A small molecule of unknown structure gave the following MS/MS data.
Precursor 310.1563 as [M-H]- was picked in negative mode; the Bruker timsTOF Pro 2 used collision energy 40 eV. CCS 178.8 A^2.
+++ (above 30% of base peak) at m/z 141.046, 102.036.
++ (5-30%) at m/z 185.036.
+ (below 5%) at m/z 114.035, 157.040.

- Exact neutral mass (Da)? 311.1634
- Precursor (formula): C18H20N3O2-
- Interpreted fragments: 185.036 C10H5N2O2-, 141.046 C9H5N2-, 114.035 C8H4N-, 102.036 C7H4N-
- What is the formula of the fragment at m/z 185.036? C10H5N2O2-
- Determine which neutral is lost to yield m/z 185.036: C8H15N
- What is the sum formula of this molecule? C18H21N3O2
- Calculate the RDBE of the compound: 10
- Moieties: amide, nitrile, benzene ring
- Molecule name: 2-[(4-cyanophenyl)formamido]-N-cyclopentyl-N-cyclopropylacetamide
- Connectivity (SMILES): N#Cc1ccc(C(=O)NCC(=O)N(C2CCCC2)C2CC2)cc1
